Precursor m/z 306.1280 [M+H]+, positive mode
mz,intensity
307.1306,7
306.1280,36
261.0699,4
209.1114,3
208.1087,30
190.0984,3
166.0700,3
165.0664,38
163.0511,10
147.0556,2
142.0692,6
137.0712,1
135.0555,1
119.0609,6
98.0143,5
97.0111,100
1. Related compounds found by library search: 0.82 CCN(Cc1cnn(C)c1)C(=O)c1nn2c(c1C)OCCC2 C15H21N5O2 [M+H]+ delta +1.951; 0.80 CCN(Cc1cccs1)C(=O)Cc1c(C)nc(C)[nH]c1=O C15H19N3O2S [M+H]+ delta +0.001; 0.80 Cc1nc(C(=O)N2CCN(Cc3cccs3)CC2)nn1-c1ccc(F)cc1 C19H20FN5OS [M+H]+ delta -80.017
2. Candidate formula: C15H19N3O2S
3. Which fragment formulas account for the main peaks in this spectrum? 261.0699 C13H13N2O2S+, 208.1087 C10H14N3O2+, 190.0984 C10H12N3O+, 165.0664 C8H9N2O2+, 163.0511 C8H7N2O2+, 142.0692 C7H12NS+, 119.0609 C7H7N2+, 97.0111 C5H5S+
4. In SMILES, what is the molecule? CCN(Cc1cccs1)C(=O)c1c[nH]nc1C1CCOC1
5. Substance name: N-ethyl-3-(oxolan-3-yl)-N-[(thiophen-2-yl)methyl]-1H-pyrazole-4-carboxamide
6. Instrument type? Bruker timsTOF Pro 2
7. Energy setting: 20 eV
